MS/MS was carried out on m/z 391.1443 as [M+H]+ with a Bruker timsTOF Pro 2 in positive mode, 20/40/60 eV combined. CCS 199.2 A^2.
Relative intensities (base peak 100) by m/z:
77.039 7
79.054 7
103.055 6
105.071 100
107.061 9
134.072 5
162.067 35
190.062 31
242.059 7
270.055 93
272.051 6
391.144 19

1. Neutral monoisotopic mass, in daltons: 390.1362
2. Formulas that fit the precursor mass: C18H22N4O4S (+2.2 ppm), C14H21F2N6O3P (-2.7 ppm), C10H23FN6O7S (+9.6 ppm); 140 CHNOPSFCl formulas within 10 ppm
3. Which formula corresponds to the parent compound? C18H22N4O4S
4. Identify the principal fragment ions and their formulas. 242.059 C9H12N3O3S+, 190.062 C9H8N3O2+, 162.067 C8H8N3O+, 107.061 C6H7N2+, 105.071 C8H9+, 103.055 C8H7+, 79.054 C6H7+, 77.039 C6H5+
5. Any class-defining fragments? 77.039 = phenyl
6. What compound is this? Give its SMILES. Cc1ccccc1CNC(=O)Cn1cnc2c(c1=O)CCN(S(C)(=O)=O)C2
7. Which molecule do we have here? 2-{7-methanesulfonyl-4-oxo-3H,4H,5H,6H,7H,8H-pyrido[3,4-d]pyrimidin-3-yl}-N-[(2-methylphenyl)methyl]acetamide
